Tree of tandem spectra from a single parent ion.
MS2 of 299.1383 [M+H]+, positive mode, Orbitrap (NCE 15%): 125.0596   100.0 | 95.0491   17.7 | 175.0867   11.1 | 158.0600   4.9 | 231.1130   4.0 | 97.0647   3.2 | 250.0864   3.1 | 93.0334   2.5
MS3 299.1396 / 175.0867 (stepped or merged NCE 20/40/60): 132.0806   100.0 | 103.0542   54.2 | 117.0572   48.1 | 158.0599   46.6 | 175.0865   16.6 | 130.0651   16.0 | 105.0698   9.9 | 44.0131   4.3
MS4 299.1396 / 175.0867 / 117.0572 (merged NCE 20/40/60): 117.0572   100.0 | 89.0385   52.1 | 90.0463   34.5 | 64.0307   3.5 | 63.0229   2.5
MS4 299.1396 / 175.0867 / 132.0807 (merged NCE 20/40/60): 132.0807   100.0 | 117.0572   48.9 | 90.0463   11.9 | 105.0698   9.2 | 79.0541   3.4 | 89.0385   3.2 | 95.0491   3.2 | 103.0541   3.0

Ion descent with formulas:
C17H19N2O3+, minus C7H8O2 gives C10H11N2O+, minus C2H4NO gives C8H7N+
C17H19N2O3+, minus C7H8O2 gives C10H11N2O+, minus CHNO gives C9H10N+
Question: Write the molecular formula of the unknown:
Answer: C17H18N2O3
Question: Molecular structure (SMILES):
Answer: COCC(NC(=O)c1cc2cccc(C)c2[nH]1)c1ccco1
